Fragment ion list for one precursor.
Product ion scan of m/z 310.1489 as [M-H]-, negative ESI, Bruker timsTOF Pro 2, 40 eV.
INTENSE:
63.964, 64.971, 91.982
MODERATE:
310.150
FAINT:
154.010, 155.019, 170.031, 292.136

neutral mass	311.1555
precursor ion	C16H24NO3S-
fragments	154.010 C7H6O2S-; 91.982 CH2NO2S-; 64.971 HO2S-; 63.964 O2S-
formula	C16H25NO3S
rdbe	5
groups	alcohol, sulfonamide, benzene ring
smiles	O=S(=O)(Cc1ccccc1)NCC1(CCO)CCCCC1
name	N-{[1-(2-hydroxyethyl)cyclohexyl]methyl}-1-phenylmethanesulfonamide
